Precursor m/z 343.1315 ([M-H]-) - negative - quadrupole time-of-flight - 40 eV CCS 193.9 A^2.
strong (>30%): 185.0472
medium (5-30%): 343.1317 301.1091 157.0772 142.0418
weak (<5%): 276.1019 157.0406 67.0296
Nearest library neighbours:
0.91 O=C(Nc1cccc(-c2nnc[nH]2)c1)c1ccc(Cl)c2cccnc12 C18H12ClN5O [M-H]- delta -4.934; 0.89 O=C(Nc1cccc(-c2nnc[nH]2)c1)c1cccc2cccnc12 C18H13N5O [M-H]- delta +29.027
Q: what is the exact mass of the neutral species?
344.1386
Which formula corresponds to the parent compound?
C19H16N6O
Can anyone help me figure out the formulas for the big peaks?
185.0472 C9H5N4O-, 157.0772 C10H9N2-, 142.0418 C8H4N3-, 67.0296 C3H3N2-
Seeing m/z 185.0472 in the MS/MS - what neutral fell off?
C10H10N2
Candidate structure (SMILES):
O=C(Nc1cccc(-c2nnc[nH]2)c1)c1cccc(Cn2ccnc2)c1
